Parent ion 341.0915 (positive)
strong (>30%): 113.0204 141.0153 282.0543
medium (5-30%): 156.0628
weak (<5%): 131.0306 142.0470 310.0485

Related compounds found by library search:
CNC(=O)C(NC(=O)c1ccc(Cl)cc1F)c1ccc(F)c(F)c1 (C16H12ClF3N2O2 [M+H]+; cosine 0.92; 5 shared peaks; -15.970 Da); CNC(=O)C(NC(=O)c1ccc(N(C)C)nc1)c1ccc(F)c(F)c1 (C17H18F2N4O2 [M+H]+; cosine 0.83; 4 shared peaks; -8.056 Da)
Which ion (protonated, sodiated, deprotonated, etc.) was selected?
[M+H]+
Which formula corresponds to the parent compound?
C16H12F4N2O2
How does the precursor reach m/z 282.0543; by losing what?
C2H5NO
What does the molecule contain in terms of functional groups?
amide; benzene ring; aryl fluoride
Putative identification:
2-(3,4-difluorophenyl)-2-[(3,5-difluorophenyl)formamido]-N-methylacetamide
Proposed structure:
CNC(=O)C(NC(=O)c1cc(F)cc(F)c1)c1ccc(F)c(F)c1
Instrument:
Bruker timsTOF Pro 2
CE:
20/40/60 eV combined
Collision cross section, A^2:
176.2
